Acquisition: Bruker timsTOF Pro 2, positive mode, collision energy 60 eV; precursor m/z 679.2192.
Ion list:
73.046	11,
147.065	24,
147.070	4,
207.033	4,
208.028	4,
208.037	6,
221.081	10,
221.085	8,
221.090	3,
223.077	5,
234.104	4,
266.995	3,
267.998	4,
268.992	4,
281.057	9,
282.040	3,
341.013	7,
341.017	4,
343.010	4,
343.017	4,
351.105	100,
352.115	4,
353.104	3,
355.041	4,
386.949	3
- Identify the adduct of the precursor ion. [2M+Na]+
- Neutral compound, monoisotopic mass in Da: 328.1147
- Elemental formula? C14H15F3N4O2
- Compute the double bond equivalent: 8
- SMILES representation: N(Cc1noc(C)n1)C(=O)NCc1ccccc1CC(F)(F)F
- Name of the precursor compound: 3-[(5-methyl-1,2,4-oxadiazol-3-yl)methyl]-1-{[2-(2,2,2-trifluoroethyl)phenyl]methyl}urea
